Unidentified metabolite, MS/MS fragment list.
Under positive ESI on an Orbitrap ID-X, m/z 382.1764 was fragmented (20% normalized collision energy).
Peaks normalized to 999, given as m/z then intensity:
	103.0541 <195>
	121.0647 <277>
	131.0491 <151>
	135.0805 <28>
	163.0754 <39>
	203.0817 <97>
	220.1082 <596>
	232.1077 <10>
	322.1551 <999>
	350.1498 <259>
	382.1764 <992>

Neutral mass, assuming [M+H]+: 382.1764 - 1.0073 = 381.1691 Da.
Within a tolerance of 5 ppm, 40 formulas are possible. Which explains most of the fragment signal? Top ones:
C21H23N3O4 +0.7 ppm, 100%
C14H23N9O2S -1.1 ppm, 100%
C18H24FN3O5 -2.3 ppm, 100%
Result: C21H23N3O4 (+0.7 ppm, RDBE 12). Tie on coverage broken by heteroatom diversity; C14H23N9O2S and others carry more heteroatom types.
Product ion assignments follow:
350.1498 C20H20N3O3+, loss of methanol (CH4O)
322.1551 C19H20N3O2+, loss of C2H4O2
220.1082 C11H14N3O2+, loss of C10H10O2
203.0817 C11H11N2O2+, loss of C10H13NO2
131.0491 C9H7O+, loss of C12H17N3O3
121.0647 C8H9O+, loss of C13H15N3O3
103.0541 C8H7+, loss of C13H17N3O4
Substructure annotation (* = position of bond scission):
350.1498 *C(=O)C(Cc1ccccc1)NC(=O)c1cc(C(C)C)nc2onc(C)c12
322.1551 *C(Cc1ccccc1)NC(=O)c1cc(C(C)C)nc2onc(C)c12
220.1082 *NC(=O)c1cc(C(C)C)nc2onc(C)c12
203.0817 *C(=O)c1cc(C(C)C)nc2onc(C)c12
Pretty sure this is EiM08-20111, C21H23N3O4, SMILES c12c(C(=O)NC(Cc3ccccc3)C(=O)OC)cc(C(C)C)nc1onc2C.
